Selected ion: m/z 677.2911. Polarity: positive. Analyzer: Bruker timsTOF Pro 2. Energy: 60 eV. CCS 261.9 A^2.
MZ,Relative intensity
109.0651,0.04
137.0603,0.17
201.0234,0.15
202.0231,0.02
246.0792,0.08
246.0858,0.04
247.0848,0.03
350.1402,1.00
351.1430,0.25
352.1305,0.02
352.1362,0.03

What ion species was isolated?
[2M+Na]+
What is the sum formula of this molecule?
C16H25NO4S
Functional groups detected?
methoxy, sulfonamide, benzene ring
Title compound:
N-cyclohexyl-N-ethyl-2,5-dimethoxybenzene-1-sulfonamide
Assigned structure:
CCN(C1CCCCC1)S(=O)(=O)c1cc(OC)ccc1OC
